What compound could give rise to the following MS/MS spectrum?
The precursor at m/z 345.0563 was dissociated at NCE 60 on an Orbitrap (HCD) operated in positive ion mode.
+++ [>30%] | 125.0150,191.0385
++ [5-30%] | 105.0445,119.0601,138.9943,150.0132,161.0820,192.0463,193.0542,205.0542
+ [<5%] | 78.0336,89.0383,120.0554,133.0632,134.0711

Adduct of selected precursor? [M+H]+
So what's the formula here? C16H13ClN4OS
What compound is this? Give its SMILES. c1(C(=O)CSc2nnc(-c3cccnc3)n2C)ccc(Cl)cc1
